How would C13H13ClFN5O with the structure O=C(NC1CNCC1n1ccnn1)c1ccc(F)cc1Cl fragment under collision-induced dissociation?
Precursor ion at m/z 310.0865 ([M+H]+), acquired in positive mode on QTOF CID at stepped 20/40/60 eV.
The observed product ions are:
DOMINANT | 128.991	156.986	310.087
INTERMEDIATE | 68.050	83.061	108.984	137.083	174.012
MINOR | 80.050	109.076	143.006	239.039	241.055	282.081
Collision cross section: 167.0
